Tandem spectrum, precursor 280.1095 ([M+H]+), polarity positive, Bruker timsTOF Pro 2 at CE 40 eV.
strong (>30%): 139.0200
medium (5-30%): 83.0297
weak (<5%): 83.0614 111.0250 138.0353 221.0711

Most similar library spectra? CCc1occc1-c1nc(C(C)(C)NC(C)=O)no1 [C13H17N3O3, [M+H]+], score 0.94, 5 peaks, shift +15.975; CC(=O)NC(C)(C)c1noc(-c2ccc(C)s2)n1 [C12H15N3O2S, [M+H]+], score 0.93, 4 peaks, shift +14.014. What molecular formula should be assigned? C13H14FN3O3. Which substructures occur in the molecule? amide, phenol, benzene ring, aryl fluoride. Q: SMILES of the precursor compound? CC(=O)NC(C)(C)c1noc(-c2ccc(O)cc2F)n1.
